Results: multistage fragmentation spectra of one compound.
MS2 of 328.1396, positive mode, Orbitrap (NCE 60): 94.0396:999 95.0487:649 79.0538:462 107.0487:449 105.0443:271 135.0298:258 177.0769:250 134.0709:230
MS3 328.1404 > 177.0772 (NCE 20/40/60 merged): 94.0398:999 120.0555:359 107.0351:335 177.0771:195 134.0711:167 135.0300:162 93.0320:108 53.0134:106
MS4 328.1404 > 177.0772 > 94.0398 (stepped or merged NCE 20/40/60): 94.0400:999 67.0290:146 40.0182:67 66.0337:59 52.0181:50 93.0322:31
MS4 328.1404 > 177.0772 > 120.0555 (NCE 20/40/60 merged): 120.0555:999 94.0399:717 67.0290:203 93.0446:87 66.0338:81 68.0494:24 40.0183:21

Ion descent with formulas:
C16H18N5O3+ -(C8H9NO2)-> C8H9N4O+ -(C2H3NO)-> C6H6N3+
Precursor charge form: [M+H]+
Molecular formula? C16H17N5O3
Elucidated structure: CC(C)n1nccc1-c1nnc(NC(=O)COc2ccccc2)o1
